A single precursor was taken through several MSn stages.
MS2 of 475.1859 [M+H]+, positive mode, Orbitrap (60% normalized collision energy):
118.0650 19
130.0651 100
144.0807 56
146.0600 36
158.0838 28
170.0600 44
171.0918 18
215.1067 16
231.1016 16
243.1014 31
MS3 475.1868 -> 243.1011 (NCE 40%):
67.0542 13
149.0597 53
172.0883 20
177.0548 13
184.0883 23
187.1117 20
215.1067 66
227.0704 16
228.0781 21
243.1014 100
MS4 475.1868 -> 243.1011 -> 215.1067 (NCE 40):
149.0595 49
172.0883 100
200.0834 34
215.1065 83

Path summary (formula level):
C27H27N2O6+ -(C12H12N2O3)-> C15H15O3+ -(CO)-> C14H15O2+
Provide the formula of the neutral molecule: C27H26N2O6. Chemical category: Organic acids and derivatives / Carboxylic acids and derivatives. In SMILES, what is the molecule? Cc1cc(OCC(=O)NC(Cc2c[nH]c3ccccc23)C(=O)O)c2c3c(c(=O)oc2c1)CCCC3. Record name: EiM07-17269.
